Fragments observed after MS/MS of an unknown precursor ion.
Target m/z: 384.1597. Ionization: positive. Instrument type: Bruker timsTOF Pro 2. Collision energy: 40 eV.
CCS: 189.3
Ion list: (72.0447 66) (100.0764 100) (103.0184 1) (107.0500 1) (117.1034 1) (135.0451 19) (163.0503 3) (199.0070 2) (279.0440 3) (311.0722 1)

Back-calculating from [M+H]+, 384.1597 - 1.0073 yields a neutral mass of 383.1524 Da.
At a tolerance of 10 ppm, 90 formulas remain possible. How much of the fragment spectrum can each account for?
C16H23FN5O3P +0.4 ppm, 100%
C18H21N7OS -1.1 ppm, 100%
C18H27ClN3O2P -1.4 ppm, 100%
C17H25N3O5S +2.4 ppm, 99%
C19H22N5O2P +3.4 ppm, 100%
Explained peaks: C17H25N3O5S ties C18H21N7OS. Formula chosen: C17H25N3O5S (+2.4 ppm, RDBE 7).
How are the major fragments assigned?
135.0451 C8H7O2+, loss of C9H19N3O3S
100.0764 C5H10NO+, loss of C12H16N2O4S
72.0447 C3H6NO+, loss of C14H20N2O4S
Q: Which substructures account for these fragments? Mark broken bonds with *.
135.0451 *c1cccc(C(=O)OC)c1
100.0764 *C(=O)N(CC)CC
Spectrum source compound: CCN(CC)C(=O)N1CCN(S(=O)(=O)c2cccc(C(=O)OC)c2)CC1, C17H25N3O5S.
